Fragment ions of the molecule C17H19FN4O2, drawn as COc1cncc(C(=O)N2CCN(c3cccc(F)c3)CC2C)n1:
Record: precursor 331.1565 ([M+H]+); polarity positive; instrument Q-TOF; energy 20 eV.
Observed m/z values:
mass/charge, height
331.1568, 100
180.0775, 65
274.0994, 20
288.1152, 10
109.0407, 7
313.1466, 5
137.0355, 5
193.1147, 5
194.0936, 5
220.1090, 5
